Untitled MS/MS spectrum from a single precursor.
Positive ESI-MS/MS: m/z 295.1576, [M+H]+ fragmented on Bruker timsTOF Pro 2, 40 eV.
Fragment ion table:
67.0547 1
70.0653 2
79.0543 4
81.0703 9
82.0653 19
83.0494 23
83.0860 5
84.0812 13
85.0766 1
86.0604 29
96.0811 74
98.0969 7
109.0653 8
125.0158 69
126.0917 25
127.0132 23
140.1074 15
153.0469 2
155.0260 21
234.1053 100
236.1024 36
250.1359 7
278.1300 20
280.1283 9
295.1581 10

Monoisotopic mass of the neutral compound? 294.1499
Which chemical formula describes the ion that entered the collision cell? C16H24ClN2O+
Note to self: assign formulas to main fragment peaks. 234.1053 C14H17ClN+, 126.0917 C7H12NO+, 125.0158 C7H6Cl+, 96.0811 C6H10N+, 86.0604 C4H8NO+
Label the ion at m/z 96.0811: C6H10N+
Which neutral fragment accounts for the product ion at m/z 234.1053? C2H7NO
Indicative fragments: 125.0158 = chlorobenzyl, 84.0812 = tetrahydropyridinium (piperidine type)
Identify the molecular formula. C16H23ClN2O
Q: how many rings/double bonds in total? 6
Notes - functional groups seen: amide, tertiary amine, benzene ring, piperidine, aryl chloride
Structure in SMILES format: NC(=O)CC1CCN(CCCc2ccc(Cl)cc2)CC1
